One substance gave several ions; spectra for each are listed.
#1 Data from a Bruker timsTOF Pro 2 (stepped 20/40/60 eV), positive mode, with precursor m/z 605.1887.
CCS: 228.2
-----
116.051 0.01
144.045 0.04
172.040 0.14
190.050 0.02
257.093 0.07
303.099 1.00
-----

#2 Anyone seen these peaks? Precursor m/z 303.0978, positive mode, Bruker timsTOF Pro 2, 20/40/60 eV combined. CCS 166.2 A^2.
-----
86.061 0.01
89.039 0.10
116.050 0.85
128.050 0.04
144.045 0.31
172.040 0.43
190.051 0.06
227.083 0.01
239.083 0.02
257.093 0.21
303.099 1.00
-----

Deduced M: 302.0907 from 605.1887 as [2M+H]+, 302.0905 from 303.0978 as [M+H]+.
{"formula": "C15H14N2O5", "fragments": "from the [2M+H]+ precursor, 303.099 C15H15N2O5+, 257.093 C14H13N2O3+, 172.040 C10H6NO2+, 144.045 C9H6NO+", "name": "4-(2-hydroxyquinoline-4-carbonyl)morpholine-2-carboxylic acid", "smiles": "O=C(O)C1CN(C(=O)c2cc(O)nc3ccccc23)CCO1"}
